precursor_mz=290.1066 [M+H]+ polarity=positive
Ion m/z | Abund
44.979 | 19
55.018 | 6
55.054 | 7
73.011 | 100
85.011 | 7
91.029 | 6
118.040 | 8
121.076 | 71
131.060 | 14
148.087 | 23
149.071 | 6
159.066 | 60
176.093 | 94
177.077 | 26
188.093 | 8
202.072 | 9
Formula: C13H15N5OS
Smiles: Cc1nc(-c2ccnc(NC(=O)CC3CSC3)c2)n[nH]1
Instrument: Orbitrap ID-X
Collision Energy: NCE 60
